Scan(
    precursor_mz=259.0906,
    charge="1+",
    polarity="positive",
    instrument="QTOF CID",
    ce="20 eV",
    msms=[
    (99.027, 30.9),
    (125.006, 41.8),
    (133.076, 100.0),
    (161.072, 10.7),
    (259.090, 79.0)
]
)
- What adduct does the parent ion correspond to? [M+H]+
- Possible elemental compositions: C14H14N2OS (+2.5 ppm), C12H19O2PS (-3.9 ppm), C13H19ClOS (-4.6 ppm), C6H18N4O3S2 (+5.0 ppm), C10H20ClFO2S (-9.0 ppm); 27 CHNOPSFCl formulas within 10 ppm
- Predicted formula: C14H14N2OS
- Fragmentation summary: 161.072 C9H9N2O+, 133.076 C8H9N2+, 125.006 C6H5OS+, 99.027 C5H7S+
- Give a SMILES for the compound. C1Cc2cc(NC(=O)c3ccc(C)s3)ccc2N1
